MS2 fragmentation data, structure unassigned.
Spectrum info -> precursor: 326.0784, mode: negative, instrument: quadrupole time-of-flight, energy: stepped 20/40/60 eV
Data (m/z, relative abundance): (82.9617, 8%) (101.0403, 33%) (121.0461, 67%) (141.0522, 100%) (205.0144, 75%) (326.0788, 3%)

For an [M-H]- ion, the uncharged species has mass 326.0784 + 1.0073 = 327.0857 Da.
Of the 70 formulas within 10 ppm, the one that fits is C14H15F2N3O2S (+1.1 ppm, RDBE 8).
Annotated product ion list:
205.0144 C8H7F2O2S-, loss of C6H7N3
141.0522 C8H7F2-, loss of C6H7N3O2S
121.0461 C8H6F-, loss of C6H8FN3O2S
Putative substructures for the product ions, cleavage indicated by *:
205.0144 *S(=O)(=O)Cc1ccc(C(F)F)cc1
141.0522 *Cc1ccc(C(F)F)cc1
These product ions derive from O=S(=O)(Cc1ccc(C(F)F)cc1)Cc1nc(C2CC2)n[nH]1, molecular formula C14H15F2N3O2S.
